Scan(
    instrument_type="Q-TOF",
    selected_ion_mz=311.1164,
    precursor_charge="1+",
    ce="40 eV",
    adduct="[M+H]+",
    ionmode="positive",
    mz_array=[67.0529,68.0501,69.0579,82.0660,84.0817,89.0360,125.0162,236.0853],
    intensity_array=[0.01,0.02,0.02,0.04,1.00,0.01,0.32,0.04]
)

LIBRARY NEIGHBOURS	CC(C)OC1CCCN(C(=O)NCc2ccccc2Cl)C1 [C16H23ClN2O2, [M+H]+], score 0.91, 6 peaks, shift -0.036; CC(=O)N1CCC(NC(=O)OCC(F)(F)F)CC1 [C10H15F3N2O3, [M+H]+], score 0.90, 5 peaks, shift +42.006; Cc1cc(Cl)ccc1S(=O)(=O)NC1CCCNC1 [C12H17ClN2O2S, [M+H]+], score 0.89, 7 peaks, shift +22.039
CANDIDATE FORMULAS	C15H19ClN2O3 (+2.3 ppm), C21H14N2O (-4.8 ppm), C9H17F2N6O2P (-8.8 ppm); 45 CHNOPSFCl formulas within 10 ppm
FORMULA	C15H19ClN2O3
GROUPS	carboxylic acid; amide; secondary amine; benzene ring; pyrrolidine; aryl chloride
SMILES	CC1(NCC(=O)O)CCN(C(=O)Cc2cccc(Cl)c2)C1
